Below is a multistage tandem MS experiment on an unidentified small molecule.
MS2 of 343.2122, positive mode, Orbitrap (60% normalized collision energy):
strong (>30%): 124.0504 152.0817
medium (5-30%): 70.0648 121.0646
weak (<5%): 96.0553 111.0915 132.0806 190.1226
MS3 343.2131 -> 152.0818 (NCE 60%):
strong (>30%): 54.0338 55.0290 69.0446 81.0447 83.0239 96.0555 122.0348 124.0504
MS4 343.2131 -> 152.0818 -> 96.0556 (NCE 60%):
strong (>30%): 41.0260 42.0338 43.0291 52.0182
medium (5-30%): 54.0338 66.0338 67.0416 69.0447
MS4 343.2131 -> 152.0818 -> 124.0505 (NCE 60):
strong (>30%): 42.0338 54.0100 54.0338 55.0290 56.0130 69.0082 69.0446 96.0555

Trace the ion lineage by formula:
C19H27N4O2+ -(C12H17NO)-> C7H10N3O+ -(C3H4O)-> C4H6N3+
C19H27N4O2+ -(C12H17NO)-> C7H10N3O+ -(C2H4)-> C5H6N3O+
ADDUCT	[M+H]+
FORMULA	C19H26N4O2
SMILES	CCc1cc(NC(=O)N2CCCC2Cc2cccc(OC)c2)n(C)n1
